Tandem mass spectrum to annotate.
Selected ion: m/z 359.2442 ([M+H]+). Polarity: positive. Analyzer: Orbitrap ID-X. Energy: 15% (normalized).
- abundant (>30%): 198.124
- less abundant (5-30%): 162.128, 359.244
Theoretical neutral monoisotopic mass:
358.2369
Annotated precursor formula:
C20H31N4O2+
Fragmentation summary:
198.124 C9H16N3O2+; 162.128 C11H16N+
Write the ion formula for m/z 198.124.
C9H16N3O2+
m/z 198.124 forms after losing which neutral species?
C11H15N
Give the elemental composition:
C20H30N4O2
Q: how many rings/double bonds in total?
8
Which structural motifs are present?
amide; tertiary amine; urea; benzene ring; piperidine
What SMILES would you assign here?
C1CN(CC(=O)NC)CCC1NC(=O)N1CCC(c2ccccc2)CC1
